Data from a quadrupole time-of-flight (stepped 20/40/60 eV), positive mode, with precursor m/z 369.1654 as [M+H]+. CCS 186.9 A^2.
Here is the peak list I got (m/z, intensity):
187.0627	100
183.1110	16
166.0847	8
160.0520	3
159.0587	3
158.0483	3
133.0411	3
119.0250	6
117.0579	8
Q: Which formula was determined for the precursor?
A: C16H20F3N6O+
Q: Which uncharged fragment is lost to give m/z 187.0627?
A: C7H13F3N2
Q: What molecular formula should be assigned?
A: C16H19F3N6O
Q: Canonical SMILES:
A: O=C(NCC1CCN(CC(F)(F)F)C1)Nc1ccc(-n2cccn2)nc1
